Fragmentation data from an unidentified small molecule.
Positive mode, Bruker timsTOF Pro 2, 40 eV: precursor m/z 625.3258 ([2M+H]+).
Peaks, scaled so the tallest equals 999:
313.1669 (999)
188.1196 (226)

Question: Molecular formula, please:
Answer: C17H20N4O2
Question: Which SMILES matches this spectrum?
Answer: C1CC(=O)NC(C(=O)Nc2cc(C)n(-c3ccc(C)cc3)n2)C1
